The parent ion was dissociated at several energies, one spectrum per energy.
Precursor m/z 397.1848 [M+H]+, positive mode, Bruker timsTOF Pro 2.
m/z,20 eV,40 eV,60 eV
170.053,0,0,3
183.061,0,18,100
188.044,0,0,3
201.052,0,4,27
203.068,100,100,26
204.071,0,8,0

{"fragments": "203.068 C13H9F2+; 201.052 C13H7F2+", "formula": "C22H22F2N4O", "smiles": "Fc1ccc(C(c2ccc(F)cc2)N2CCN(c3nnc(C4CC4)o3)CC2)cc1", "name": "1-[bis(4-fluorophenyl)methyl]-4-(5-cyclopropyl-1,3,4-oxadiazol-2-yl)piperazine"}
